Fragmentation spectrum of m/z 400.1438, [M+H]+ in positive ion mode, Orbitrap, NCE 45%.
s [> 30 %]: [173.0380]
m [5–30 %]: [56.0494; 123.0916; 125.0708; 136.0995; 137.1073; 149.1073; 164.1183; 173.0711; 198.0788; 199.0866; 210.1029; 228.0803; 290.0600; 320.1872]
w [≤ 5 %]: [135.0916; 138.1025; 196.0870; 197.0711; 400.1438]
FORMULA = C19H21N5O3S
SMILES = Cc1nn(C)c(C)c1S(=O)(=O)N1CC(n2nc(-c3ccccc3)ccc2=O)C1
